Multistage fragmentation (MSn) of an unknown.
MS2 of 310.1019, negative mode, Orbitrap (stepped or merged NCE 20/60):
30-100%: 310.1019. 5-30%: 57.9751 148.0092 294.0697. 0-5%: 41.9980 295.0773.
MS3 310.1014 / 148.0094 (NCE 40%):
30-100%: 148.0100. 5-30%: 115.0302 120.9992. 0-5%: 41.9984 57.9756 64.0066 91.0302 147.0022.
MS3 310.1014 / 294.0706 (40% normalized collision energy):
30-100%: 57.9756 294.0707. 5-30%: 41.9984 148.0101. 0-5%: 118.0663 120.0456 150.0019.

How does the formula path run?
C17H16N3OS-, minus C10H12NO gives C7H4N2S-
C17H16N3OS-, minus CH4 gives C16H12N3OS-
Adduct	[M-H]-
Formula	C17H17N3OS
Smiles	CC(C)(C)c1cc(C(=O)Nc2nc3ccccc3s2)ccn1
